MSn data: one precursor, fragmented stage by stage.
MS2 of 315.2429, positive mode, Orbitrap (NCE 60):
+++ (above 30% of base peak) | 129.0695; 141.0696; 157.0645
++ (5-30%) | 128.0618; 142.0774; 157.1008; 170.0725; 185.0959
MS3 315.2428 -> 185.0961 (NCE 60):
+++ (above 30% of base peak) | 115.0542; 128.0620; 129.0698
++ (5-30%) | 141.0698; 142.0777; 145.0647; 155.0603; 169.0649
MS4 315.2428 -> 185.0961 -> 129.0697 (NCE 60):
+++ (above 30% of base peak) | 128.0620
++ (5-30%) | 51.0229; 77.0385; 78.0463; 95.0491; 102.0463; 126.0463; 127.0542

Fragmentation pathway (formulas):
C20H31N2O+ -(C7H18N2)-> C13H13O+ -(C3H4O)-> C10H9+
- Adduct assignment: [M+H]+
- Neutral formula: C20H30N2O
- SMILES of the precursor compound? C(C)Oc1ccc2ccccc2c1CNCCCN(CC)CC
